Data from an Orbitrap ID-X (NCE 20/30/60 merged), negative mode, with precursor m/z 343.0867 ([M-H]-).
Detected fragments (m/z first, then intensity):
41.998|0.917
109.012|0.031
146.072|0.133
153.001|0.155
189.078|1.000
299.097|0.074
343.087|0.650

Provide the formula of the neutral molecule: C16H16N4O3S. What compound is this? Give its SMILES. n1cc(C(=O)NC(CC(=O)O)c2cccs2)c(C)n2nc(C)cc12.
